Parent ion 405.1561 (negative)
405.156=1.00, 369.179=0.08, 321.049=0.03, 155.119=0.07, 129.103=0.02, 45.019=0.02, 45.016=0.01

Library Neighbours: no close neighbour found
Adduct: [M+Cl]-
Formula: C19H25F3N2O2
Groups: amide; benzene ring; trifluoromethyl
Smiles: CCC(C)C(NC(C)=O)C(=O)NC1CC(c2ccc(C(F)(F)F)cc2)C1
Instrument: Orbitrap ID-X, MSn scans merged into one pseudo-MS2
Collision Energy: stepped or merged NCE 15/20/40/60
